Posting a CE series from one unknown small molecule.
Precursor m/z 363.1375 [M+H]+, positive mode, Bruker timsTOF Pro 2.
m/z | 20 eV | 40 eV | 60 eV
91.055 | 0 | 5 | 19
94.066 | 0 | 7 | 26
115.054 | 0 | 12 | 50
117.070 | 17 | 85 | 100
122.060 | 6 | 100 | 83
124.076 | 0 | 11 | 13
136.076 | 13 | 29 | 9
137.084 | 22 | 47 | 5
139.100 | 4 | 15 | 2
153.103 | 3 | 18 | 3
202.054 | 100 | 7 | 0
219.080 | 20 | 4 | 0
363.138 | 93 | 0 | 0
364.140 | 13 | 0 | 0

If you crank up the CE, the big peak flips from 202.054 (C8H12NO3S+) to 117.070 (C9H9+).
Q: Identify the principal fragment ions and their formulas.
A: 219.080 C8H15N2O3S+; 202.054 C8H12NO3S+; 153.103 C8H13N2O+; 139.100 C8H13NO+; 137.084 C8H11NO+; 136.076 C8H10NO+; 124.076 C7H10NO+; 122.060 C7H8NO+
Q: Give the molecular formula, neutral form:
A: C18H22N2O4S
Q: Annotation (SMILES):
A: O=C(C1Cc2ccccc2C1)N1CC2(C1)C(C(=O)NC)CCS2(=O)=O
